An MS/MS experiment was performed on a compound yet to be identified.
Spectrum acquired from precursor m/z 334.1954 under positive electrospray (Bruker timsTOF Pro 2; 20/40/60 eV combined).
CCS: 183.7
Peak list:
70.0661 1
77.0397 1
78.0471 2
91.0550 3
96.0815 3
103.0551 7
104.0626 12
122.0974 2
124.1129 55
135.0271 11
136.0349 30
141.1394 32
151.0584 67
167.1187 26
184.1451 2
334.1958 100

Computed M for [M+H]+: 334.1954 - 1.0073 = 333.1881
Of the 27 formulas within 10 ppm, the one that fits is C18H27N3OS (+1.9 ppm, RDBE 7).
Fragment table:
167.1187 C9H15N2O+, loss of C9H13NS
151.0584 C9H11S+, loss of C9H17N3O
141.1394 C8H17N2+, loss of C10H11NOS
136.0349 C8H8S+, loss of C10H20N3O
135.0271 C8H7S+, loss of C10H21N3O
124.1129 C8H14N+, loss of C10H14N2OS
104.0626 C8H8+, loss of C10H20N3OS
Identified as 1-[(1S)-1-[4-(methylsulfanyl)phenyl]ethyl]-3-(octahydroindolizin-7-yl)urea (C18H27N3OS); SMILES: CSc1ccc(C(C)NC(=O)NC2CCN3CCCC3C2)cc1
